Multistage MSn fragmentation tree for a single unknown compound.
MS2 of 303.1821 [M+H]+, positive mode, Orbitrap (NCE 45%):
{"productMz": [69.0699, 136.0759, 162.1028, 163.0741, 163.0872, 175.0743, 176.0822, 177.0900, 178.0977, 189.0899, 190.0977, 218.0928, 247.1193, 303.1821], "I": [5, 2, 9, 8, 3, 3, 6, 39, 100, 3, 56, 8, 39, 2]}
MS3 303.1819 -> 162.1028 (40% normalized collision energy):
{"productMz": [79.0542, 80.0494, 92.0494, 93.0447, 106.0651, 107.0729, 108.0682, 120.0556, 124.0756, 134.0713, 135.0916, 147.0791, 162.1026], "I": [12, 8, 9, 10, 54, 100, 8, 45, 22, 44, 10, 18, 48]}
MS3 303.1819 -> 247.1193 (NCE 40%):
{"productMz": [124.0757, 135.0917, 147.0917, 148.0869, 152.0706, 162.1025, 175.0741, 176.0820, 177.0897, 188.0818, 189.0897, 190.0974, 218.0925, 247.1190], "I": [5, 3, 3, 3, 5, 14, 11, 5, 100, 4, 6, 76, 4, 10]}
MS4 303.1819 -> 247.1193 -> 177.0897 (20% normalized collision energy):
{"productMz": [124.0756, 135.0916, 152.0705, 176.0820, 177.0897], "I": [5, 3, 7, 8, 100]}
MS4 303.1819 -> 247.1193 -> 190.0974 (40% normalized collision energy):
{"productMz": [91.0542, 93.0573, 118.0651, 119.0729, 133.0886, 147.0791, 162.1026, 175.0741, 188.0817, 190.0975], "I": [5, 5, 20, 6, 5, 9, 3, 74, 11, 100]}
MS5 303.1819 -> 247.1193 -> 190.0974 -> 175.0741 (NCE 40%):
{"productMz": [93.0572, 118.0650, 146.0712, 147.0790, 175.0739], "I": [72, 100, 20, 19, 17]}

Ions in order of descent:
C16H23N4O2+ -(C7H11NO2)-> C9H12N3+
C16H23N4O2+ -(C4H8)-> C12H15N4O2+ -(C3H4NO)-> C9H11N3O+
C16H23N4O2+ -(C4H8)-> C12H15N4O2+ -(C2H3NO)-> C10H12N3O+ -(CH3)-> C9H9N3O+
Composition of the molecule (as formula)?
C16H22N4O2
Give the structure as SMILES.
Cc1cc(C)c2c(OCC(=O)N3CCC3(C)C)nn(C)c2n1
